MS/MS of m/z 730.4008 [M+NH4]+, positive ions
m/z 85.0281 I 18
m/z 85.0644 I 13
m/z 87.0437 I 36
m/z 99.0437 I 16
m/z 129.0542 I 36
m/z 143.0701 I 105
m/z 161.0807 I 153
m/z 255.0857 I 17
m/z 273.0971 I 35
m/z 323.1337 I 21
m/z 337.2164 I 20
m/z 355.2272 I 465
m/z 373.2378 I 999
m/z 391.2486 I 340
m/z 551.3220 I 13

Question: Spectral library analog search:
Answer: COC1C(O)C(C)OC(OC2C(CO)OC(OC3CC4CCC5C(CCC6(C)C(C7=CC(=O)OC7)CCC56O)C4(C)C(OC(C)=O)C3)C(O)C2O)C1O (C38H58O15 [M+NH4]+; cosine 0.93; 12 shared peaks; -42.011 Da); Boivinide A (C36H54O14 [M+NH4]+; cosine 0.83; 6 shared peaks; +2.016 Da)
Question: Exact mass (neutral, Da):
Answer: 712.3670
Question: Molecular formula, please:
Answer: C36H56O14
Question: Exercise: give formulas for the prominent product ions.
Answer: 391.2486 C23H35O5+, 373.2378 C23H33O4+, 355.2272 C23H31O3+, 273.0971 C12H17O7+, 161.0807 C7H13O4+, 143.0701 C7H11O3+, 129.0542 C6H9O3+, 87.0437 C4H7O2+
Question: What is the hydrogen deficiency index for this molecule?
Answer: 9
Question: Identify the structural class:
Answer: Lipids and lipid-like molecules > Steroids and steroid derivatives > Steroid lactones
Question: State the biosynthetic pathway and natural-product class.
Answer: Terpenoids; Steroids; Cardenolides
Question: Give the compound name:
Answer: Acobioside a
Question: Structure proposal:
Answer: COC1C(O)C(OC2CC(O)C3(C)C(CCC4C3CCC3(C)C(C5=CC(=O)OC5)CCC43O)C2)OC(C)C1OC1OC(CO)C(O)C(O)C1O
Question: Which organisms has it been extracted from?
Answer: Acokanthera oblongifolia
Question: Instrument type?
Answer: Orbitrap ID-X
Question: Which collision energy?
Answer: 15% (normalized)
